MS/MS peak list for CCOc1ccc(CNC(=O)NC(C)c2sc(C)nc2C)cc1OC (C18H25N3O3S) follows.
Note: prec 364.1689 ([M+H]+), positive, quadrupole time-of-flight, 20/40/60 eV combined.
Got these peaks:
<pre>
364.170 [100%] C18H26N3O3S+
183.060 [52%] C8H11N2OS+
165.092 [3%] C10H13O2+
141.059 [6%]
140.051 [23%]
139.034 [4%] C6H7N2S+
137.060 [7%] C8H9O2+
114.038 [18%] C5H8NS+
</pre>
CCS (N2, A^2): 176.9
